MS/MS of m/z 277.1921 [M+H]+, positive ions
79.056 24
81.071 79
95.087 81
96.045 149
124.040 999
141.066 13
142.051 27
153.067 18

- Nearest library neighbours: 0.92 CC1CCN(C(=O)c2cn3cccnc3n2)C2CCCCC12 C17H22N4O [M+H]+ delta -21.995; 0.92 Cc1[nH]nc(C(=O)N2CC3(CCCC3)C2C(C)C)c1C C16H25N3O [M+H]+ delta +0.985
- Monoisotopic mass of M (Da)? 276.1838
- Possible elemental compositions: C13H25FN2O3 (-0.4 ppm), C9H24N8S (+1.3 ppm), C16H24N2O2 (+3.8 ppm), C11H25ClN6 (+6.9 ppm), C13H28N2O2S (-8.4 ppm); 9 CHNOPSFCl formulas within 10 ppm
- Which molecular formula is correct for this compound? C16H24N2O2
- Main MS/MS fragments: 124.040 C6H6NO2+, 96.045 C5H6NO+, 95.087 C7H11+
- What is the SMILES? CCc1nc(C(=O)N2CC3(CCCC3)C2C(C)C)co1
- Which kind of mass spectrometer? Bruker timsTOF Pro 2
- Collision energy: 40 eV
- CCS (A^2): 166.7
